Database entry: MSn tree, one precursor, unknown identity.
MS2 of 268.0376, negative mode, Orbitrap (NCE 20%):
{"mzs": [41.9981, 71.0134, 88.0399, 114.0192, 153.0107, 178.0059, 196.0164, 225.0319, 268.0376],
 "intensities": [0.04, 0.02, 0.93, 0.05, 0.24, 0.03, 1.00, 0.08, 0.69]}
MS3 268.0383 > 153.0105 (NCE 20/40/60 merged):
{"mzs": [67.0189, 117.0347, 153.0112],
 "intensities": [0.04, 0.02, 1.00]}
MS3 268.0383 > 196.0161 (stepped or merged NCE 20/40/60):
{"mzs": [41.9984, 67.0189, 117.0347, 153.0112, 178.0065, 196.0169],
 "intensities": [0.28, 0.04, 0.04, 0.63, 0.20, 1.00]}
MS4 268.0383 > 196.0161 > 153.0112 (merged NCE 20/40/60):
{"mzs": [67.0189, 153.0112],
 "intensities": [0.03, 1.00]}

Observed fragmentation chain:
C12H11ClNO4- -(C4H5NO3)-> C8H6ClO-
C12H11ClNO4- -(C3H4O2)-> C9H7ClNO2- -(CHNO)-> C8H6ClO-
Ion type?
[M-H]-
Formula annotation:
C12H12ClNO4
Deduced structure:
O=C(O)CCNC(=O)C1Cc2cc(Cl)ccc2O1
